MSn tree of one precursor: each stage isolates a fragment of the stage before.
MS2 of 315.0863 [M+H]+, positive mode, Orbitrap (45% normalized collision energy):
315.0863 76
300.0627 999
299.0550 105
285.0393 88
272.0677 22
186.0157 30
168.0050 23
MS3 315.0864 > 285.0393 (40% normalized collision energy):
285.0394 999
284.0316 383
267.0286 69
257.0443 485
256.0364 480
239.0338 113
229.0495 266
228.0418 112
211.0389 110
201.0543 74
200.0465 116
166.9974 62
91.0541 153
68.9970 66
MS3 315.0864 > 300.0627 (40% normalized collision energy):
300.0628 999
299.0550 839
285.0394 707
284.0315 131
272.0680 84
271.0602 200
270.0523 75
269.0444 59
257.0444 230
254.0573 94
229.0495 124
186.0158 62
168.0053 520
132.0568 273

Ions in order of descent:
C17H15O6+ -(C2H6)-> C15H9O6+
C17H15O6+ -(CH3)-> C16H12O6+
Question: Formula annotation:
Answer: C17H14O6
Question: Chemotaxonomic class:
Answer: Phenylpropanoids and polyketides > Isoflavonoids
Question: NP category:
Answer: Shikimates and Phenylpropanoids > Isoflavonoids > Isoflavones
Question: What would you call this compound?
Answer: Irisolidone
Question: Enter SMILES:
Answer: COc1ccc(-c2coc3cc(O)c(OC)c(O)c3c2=O)cc1
